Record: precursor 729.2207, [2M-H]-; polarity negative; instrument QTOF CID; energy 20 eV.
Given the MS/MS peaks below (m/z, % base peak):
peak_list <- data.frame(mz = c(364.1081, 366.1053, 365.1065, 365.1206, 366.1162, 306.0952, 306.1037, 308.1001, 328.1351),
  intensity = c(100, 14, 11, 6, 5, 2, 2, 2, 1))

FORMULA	C17H20ClN3O4
PRECURSOR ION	C34H39Cl2N6O8-
